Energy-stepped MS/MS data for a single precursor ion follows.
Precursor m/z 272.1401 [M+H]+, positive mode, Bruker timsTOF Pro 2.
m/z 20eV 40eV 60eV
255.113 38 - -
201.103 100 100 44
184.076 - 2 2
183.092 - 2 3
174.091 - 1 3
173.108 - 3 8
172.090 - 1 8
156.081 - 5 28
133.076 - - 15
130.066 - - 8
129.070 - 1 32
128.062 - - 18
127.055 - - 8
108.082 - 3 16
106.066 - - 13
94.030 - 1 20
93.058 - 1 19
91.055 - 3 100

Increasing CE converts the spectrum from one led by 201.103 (C12H13N2O+) to one led by 91.055 (C7H7+).
{"fragments": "255.113 C15H15N2O2+, 201.103 C12H13N2O+, 94.030 C5H4NO+, 91.055 C7H7+", "formula": "C15H17N3O2", "smiles": "Cc1ccc(-c2nn(CCC(N)=O)c(=O)cc2C)cc1"}
